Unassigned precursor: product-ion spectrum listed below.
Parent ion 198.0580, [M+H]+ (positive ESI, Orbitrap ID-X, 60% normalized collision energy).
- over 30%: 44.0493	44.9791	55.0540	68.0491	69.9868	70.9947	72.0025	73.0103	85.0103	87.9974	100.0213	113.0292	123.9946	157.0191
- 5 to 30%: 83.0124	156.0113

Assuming [M+H]+, what neutral mass results? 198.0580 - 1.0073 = 197.0507 Da.
Only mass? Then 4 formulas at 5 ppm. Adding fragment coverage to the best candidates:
C9H11NO2S -1.7 ppm, 94%
C4H12ClN5S +2.7 ppm, 59%
C7H5F2N5 -2.9 ppm, 27%
m/z 113.0292 -> C5H7NS+ (from C9H11NO2S); no match within C4H12ClN5S.
In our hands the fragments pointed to C9H11NO2S: -1.7 ppm, RDBE 5.
The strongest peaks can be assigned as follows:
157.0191 C6H7NO2S+, loss of C3H5
156.0113 C6H6NO2S+, loss of C3H6
113.0292 C5H7NS+, loss of C4H5O2
100.0213 C4H6NS+, loss of C5H6O2
55.0540 C4H7+, loss of C5H5NO2S
Candidate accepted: C(=O)(O)c1sc(CC2CC2)nc1C, C9H11NO2S.
